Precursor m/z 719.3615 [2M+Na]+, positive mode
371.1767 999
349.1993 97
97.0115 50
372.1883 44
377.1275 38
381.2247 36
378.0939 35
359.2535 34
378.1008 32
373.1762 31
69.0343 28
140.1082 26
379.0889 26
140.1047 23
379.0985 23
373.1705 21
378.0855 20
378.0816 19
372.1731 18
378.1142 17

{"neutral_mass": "348.1871", "formula": "C19H28N2O2S", "smiles": "CC(=O)NC1CCC(NC(=O)c2csc(C3CCCCC3)c2)CC1", "instrument": "Bruker timsTOF Pro 2", "collision_energy": "40 eV", "ccs": "278.3"}
